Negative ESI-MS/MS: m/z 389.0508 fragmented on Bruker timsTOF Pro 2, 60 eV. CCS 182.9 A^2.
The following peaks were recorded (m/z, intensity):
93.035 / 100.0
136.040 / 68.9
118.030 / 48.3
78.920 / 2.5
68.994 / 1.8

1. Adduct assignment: [M-H]-
2. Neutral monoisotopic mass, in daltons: 390.0579
3. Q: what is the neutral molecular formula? C18H19BrN2O3
4. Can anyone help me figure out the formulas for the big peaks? 136.040 C7H6NO2-; 118.030 C7H4NO-; 93.035 C6H5O-
5. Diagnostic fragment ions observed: 78.920 = bromide
6. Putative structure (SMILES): c1cc(OCC(=O)NC(CC)c2ccc(Br)cc2)ccc1C(N)=O
